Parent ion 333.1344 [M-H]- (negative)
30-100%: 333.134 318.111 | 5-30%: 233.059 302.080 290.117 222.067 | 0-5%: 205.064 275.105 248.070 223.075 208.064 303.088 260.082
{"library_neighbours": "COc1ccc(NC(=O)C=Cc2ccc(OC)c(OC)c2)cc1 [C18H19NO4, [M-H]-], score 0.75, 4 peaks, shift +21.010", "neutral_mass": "334.1430", "formula": "C19H18N4O2", "fragments": "318.111 C18H14N4O2-, 302.080 C17H10N4O2-, 205.064 C13H7N3-", "smiles": "COc1ccc(-c2nc3ccc(C4=NNC(=O)CC4C)cc3[nH]2)cc1", "name": "pimobendan", "instrument": "Orbitrap ID-X", "collision_energy": "merged NCE 20/45/60"}
